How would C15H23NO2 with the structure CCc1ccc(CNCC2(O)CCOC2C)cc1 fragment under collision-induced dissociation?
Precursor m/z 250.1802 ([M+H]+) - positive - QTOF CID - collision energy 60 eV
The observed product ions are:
77.0387 396 C6H5+
78.0469 183 C6H6+
91.0547 999 C7H7+
103.0552 306 C8H7+
104.0631 559 C8H8+
115.0550 117 C9H7+
117.0703 164 C9H9+
119.0858 150 C9H11+
